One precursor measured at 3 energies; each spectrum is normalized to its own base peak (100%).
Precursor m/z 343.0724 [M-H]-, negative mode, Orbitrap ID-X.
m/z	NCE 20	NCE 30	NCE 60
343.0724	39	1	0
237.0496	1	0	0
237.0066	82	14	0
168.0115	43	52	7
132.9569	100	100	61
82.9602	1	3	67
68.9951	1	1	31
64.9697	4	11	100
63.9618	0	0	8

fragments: 68.9951 CF3-; 64.9697 HO2S-
formula: C15H15F3N2O2S
smiles: c1cccc(C(NS(=O)(=O)C(F)(F)F)C(N)c2ccccc2)c1
